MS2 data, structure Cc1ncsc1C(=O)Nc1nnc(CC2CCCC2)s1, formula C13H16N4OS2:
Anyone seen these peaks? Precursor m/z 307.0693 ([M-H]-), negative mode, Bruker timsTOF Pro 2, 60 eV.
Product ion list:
Tall [> 30 %]: m/z 98.007,70.996,166.008
Short [≤ 5 %]: m/z 95.991
CCS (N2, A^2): 177.6
